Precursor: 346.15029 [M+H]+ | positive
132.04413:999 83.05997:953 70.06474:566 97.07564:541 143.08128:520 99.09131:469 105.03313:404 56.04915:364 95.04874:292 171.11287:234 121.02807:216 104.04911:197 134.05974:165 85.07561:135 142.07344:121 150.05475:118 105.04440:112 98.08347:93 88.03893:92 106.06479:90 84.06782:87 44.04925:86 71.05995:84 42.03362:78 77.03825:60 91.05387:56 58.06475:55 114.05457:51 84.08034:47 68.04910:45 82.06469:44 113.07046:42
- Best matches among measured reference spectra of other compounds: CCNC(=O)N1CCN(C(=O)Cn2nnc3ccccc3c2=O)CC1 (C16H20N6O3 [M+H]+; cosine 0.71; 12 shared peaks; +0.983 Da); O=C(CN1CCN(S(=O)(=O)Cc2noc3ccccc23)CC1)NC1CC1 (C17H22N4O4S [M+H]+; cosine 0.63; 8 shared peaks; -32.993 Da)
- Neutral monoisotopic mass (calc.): 345.1437
- Formula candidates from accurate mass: C12H24FNO9 (-1.4 ppm), C16H19N5O4 (-2.0 ppm), C13H25F2NO5S (+2.5 ppm), C9H24FN7O2S2 (+3.8 ppm), C10H25Cl2N7O2 (-4.8 ppm); 26 CHNOPSFCl formulas within 5 ppm
- Suggest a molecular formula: C16H19N5O4
- Annotated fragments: 97.07564 C5H9N2+, 83.05997 C4H7N2+, 70.06474 C4H8N+
- Putative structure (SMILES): CCOC(=O)N1CCN(C(=O)Cn2nnc3ccccc3c2=O)CC1
- Instrument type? Orbitrap ID-X
- Collision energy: NCE 60
